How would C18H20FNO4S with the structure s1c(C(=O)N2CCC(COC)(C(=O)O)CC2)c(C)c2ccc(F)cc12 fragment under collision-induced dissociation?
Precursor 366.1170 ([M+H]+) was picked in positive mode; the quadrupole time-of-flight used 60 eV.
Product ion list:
+++ (over 30%) at m/z 165.0177,193.0128.
++ (5 to 30%) at m/z 121.0451,133.0457,145.0114.
+ (up to 5%) at m/z 68.9794,101.0388,167.0135,195.0097.
Ion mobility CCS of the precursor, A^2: 184.5
